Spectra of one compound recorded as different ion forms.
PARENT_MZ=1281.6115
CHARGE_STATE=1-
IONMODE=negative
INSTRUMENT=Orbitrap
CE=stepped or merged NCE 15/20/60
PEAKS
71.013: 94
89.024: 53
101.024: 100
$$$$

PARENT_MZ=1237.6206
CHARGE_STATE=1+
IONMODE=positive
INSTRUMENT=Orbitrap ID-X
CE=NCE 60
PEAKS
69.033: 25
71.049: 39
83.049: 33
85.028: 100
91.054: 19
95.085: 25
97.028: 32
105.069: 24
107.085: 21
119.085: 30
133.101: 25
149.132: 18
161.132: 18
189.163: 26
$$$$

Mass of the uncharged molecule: 1236.6133 from 1281.6115 as [M+HCOO]-; 1236.6133 from 1237.6206 as [M+H]+.
Which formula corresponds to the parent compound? C59H96O27
What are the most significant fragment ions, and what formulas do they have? from the [M+H]+ precursor, 97.028 C5H5O2+; 85.028 C4H5O2+; 83.049 C5H7O+; 71.049 C4H7O+; 69.033 C4H5O+
Structure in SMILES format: CC1OC(OCC2OC(OCC3OC(OC(=O)C45CCC(C)(C)CC4C4=CCC6C7(C)CCC(OC8OCC(O)C(O)C8OC8OC(CO)C(O)C(O)C8O)C(C)(CO)C7CCC6(C)C4(C)CC5)C(O)C(O)C3O)C(O)C(O)C2O)C(O)C(O)C1O
Which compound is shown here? Cauloside F
Most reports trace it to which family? Ranunculaceae
